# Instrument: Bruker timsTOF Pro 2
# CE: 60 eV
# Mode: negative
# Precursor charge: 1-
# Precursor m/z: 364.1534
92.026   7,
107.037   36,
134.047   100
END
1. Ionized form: [M-H]-
2. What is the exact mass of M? 365.1600
3. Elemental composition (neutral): C18H19N7O2
4. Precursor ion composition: C18H18N7O2-
5. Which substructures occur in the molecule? amide, benzene ring, imidazole, pyrimidine
6. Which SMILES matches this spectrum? CC(=O)N1CCc2c(NC(=O)C(C)n3cnc4c(N)ncnc43)cccc21
